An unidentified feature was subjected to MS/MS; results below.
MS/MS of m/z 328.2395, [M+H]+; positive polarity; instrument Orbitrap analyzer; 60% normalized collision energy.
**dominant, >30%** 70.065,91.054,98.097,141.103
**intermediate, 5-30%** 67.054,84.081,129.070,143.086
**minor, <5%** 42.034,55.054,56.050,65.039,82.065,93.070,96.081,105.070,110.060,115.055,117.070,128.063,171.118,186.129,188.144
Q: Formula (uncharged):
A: C20H29N3O
Q: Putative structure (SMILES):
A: CN1CCCC(NC(=O)N2C3CCC2CC(c2ccccc2)C3)C1
